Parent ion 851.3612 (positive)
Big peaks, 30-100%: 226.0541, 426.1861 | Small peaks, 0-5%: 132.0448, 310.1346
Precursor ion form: [2M+H]+. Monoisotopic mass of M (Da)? 425.1773. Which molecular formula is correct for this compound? C23H27N3O3S. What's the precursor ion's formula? C46H55N6O6S2+. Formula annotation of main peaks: 226.0541 C10H12NO3S+; 132.0448 C8H6NO+. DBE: 12. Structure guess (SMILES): CCS(=O)(=O)NCc1ccc(C(=O)N2CCC(c3cc4ccccc4[nH]3)CC2)cc1. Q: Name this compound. N-({4-[4-(1H-indol-2-yl)piperidine-1-carbonyl]phenyl}methyl)ethane-1-sulfonamide. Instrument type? Bruker timsTOF Pro 2. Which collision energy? 20/40/60 eV combined. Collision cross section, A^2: 285.8.
